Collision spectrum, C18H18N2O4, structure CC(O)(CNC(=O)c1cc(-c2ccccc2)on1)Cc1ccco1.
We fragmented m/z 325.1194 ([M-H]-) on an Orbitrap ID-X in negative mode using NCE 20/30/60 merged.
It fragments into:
strong (>30%): 144.045 [C9H6NO-]
medium (5-30%): 41.003 [C2HO-] 41.998 [CNO-] 65.998 [C3NO-] 98.024 [C4H4NO2-] 102.034 180.066 [C9H10NO3-]
weak (<5%): 243.076 [C13H11N2O3-]
